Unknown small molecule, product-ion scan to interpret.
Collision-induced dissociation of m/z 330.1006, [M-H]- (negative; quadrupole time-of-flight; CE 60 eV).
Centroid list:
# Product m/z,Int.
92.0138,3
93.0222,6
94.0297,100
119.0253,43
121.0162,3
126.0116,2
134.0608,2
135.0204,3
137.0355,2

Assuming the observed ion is [M-H]-, M is 330.1006 + 1.0073 = 331.1079 Da.
Accurate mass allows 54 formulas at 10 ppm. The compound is C17H18ClN3O2 (-2.7 ppm, 10 rings plus double bonds).
With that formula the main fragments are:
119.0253 C6H3N2O-, loss of C11H14ClNO
94.0297 C5H4NO-, loss of C12H13ClN2O
92.0138 C5H2NO-, loss of C12H15ClN2O
Substructure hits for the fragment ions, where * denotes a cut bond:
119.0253 *NC(=O)c1ccc(*)nc1
94.0297 *c1ccc(O)nc1
92.0138 *c1ccc(O)nc1
Answer: C17H18ClN3O2, O=C(NC1CCCN(c2ccccc2Cl)C1)c1ccc(O)nc1
Chiral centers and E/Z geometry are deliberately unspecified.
